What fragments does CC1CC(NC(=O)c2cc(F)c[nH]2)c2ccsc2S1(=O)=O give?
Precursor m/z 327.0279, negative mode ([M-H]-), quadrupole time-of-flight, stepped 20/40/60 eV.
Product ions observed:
big peaks (over 30%) at m/z 263.067 [C13H12FN2OS-] 327.025 [C13H12FN2O3S2-].
mid-size peaks (5 to 30%) at m/z 84.026 [C4H3FN-] 194.008.
small peaks (up to 5%) at m/z 154.068 245.055 [C13H10FN2S-].
